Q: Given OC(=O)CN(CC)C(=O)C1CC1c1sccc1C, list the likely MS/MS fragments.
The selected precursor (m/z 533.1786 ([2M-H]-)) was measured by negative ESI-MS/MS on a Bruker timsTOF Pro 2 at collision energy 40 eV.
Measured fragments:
163.019 | 8; 163.023 | 14; 194.101 | 6; 222.095 | 15; 266.085 | 100
